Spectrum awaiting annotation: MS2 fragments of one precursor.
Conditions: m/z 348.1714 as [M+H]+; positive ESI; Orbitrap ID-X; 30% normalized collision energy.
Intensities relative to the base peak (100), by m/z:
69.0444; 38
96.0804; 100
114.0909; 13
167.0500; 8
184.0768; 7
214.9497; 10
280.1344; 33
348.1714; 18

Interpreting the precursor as [M+H]+ gives M = 348.1714 - 1.0073, i.e. 347.1641 Da.
My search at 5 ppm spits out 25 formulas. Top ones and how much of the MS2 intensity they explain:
C18H22FN3O3 -1.1 ppm, 95%
C13H23ClFN7O +1.3 ppm, 95%
C12H23FN7O2P +1.8 ppm, 95%
Parsimony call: C18H22FN3O3 (-1.1 ppm, RDBE 9) beats C13H23ClFN7O, which covers the fragments equally but needs more heteroatom kinds.
My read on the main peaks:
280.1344 C15H19FNO3+, loss of C3H4N2
184.0768 C9H11FNO2+, loss of C9H12N2O
167.0500 C9H8FO2+, loss of C9H15N3O
114.0909 C6H12NO+, loss of C12H11FN2O2
96.0804 C6H10N+, loss of C12H13FN2O3
69.0444 C3H5N2+, loss of C15H18FNO3
Cleavage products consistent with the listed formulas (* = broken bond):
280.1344 *CC1CC(O)C(NC(=O)CCOc2ccccc2F)C1
184.0768 *NC(=O)CCOc1ccccc1F
167.0500 *C(=O)CCOc1ccccc1F
114.0909 *CC1CC(O)C(N*)C1
Verdict: O=C(CCOc1ccccc1F)NC1CC(Cn2ccnc2)CC1O (formula C18H22FN3O3).
